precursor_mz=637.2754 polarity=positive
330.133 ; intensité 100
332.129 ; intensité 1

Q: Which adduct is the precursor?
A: [2M+Na]+
Q: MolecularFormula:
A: C17H17N5O
Q: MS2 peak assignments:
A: 330.133 C17H17N5NaO+
Q: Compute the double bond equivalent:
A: 12
Q: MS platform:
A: Bruker timsTOF Pro 2
Q: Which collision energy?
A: stepped 20/40/60 eV
Q: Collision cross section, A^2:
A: 275.6
